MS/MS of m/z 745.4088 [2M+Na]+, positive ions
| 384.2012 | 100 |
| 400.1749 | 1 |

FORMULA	C18H27N5O3
PRECURSOR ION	C36H54N10NaO6+
INSTRUMENT	Bruker timsTOF Pro 2
COLLISION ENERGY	stepped 20/40/60 eV
CCS	268.8
